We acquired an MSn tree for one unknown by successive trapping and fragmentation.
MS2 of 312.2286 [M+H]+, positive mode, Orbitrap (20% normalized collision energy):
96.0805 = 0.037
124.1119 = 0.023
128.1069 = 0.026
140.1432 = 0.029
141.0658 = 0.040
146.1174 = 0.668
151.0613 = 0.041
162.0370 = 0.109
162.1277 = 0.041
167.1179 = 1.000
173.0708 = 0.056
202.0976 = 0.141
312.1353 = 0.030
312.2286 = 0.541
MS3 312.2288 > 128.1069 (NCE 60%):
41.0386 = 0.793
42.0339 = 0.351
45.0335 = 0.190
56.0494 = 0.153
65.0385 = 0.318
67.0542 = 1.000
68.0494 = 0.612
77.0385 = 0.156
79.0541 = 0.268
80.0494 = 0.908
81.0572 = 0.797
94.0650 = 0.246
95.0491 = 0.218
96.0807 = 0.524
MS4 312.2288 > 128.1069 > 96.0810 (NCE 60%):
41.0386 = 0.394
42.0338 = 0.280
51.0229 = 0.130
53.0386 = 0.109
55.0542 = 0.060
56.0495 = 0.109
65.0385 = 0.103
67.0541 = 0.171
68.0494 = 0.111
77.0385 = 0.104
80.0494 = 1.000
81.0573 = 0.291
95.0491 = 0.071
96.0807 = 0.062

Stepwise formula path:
C16H30N3O3+ -(C9H16N2O2)-> C7H14NO+ -(CH4O)-> C6H10N+
Which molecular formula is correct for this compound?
C16H29N3O3
Candidate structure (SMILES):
COCC1(O)CCN(C(=O)NC2CCN(C3CC3)CC2)CC1
